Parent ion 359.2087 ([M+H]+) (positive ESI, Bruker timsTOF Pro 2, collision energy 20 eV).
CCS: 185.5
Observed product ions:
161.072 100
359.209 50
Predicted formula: C19H26N4O3. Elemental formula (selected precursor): C19H27N4O3+. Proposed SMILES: c1(N2CCC2)ccc(C(=O)N2CCC(C3CCC(C(N)=O)O3)CC2)cn1.
